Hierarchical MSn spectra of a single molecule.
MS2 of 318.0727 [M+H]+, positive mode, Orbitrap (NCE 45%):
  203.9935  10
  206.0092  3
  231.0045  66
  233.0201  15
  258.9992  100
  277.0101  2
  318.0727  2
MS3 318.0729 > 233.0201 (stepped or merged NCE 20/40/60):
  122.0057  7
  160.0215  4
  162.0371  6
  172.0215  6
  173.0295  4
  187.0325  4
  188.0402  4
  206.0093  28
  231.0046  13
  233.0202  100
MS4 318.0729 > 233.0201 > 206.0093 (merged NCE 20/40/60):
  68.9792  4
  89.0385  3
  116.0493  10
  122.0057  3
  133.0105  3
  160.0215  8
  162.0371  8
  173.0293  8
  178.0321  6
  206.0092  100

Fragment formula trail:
C15H16N3OS2+ -(C4H7NO)-> C11H9N2S2+ -(CHN)-> C10H8NS2+
{"formula": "C15H15N3OS2", "smiles": "CC(C)NC(=O)c1sc2nc(-c3cccs3)ccc2c1N", "name": "3-amino-N-isopropyl-6-(2-thienyl)thieno[2,3-b]pyridine-2-carboxamide"}
